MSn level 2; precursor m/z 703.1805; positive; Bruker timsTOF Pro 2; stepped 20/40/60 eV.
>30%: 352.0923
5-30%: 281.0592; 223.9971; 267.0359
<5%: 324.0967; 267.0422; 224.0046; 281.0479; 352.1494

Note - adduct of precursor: [2M+H]+
Formula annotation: C16H15F2N3O2S
Product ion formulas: 352.0923 C16H16F2N3O2S+
